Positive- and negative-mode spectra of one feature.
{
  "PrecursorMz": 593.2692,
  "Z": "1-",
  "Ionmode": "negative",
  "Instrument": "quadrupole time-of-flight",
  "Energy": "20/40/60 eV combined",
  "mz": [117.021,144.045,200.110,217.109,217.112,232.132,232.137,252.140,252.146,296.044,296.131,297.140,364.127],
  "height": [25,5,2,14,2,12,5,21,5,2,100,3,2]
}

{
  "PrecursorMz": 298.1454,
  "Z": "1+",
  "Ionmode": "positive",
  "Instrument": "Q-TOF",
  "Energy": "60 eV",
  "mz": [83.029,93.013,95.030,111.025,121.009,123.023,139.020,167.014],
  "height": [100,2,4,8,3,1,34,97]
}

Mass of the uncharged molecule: 297.1382 from 593.2692 as [2M-H]-; 297.1381 from 298.1454 as [M+H]+.
- Top-ranked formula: C15H20FNO4
- Determine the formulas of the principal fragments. from the [2M-H]- precursor, 296.131 C15H19FNO4-
- Candidate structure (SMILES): COC(CNC(=O)c1ccc(C(=O)O)cc1F)C(C)(C)C
